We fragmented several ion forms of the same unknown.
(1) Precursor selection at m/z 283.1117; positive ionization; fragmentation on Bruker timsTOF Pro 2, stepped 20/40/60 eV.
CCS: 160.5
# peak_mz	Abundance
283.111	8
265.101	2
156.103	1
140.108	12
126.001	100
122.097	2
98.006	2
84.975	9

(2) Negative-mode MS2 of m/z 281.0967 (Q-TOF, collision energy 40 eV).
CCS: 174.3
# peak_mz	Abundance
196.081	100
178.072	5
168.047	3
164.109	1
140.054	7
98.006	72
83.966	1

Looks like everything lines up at 282.1044 from 283.1117 as [M+H]+, 282.1040 from 281.0967 as [M-H]- neutral.
Which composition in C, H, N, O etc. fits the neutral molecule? C13H18N2O3S. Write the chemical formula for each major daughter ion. from the [M-H]- precursor, 98.006 C4H4NS-. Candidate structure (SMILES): Cc1nscc1C(=O)N1CCCCC1CCC(=O)O.
